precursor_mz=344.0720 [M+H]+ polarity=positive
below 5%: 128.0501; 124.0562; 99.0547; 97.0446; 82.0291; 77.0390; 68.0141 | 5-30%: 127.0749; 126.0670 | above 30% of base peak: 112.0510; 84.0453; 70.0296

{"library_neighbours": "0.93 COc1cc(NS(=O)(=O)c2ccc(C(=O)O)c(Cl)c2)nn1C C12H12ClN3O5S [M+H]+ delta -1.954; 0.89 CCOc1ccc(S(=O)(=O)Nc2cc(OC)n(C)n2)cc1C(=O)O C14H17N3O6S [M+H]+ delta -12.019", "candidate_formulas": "C8H17F4N3O3S2 (-0.1 ppm), C18H11F2NO4 (-2.6 ppm), C13H14FN3O5S (+2.6 ppm), C12H16ClF2NO6 (+3.8 ppm); 100 CHNOPSFCl formulas within 10 ppm", "formula": "C13H14FN3O5S", "groups": "carboxylic acid; methoxy; sulfonamide; benzene ring; pyrazole; aryl fluoride", "smiles": "c1c(NS(=O)(=O)c2cc(C)cc(C(=O)O)c2F)nn(C)c1OC", "instrument": "Bruker timsTOF Pro 2", "collision_energy": "60 eV", "ccs": "175.0"}
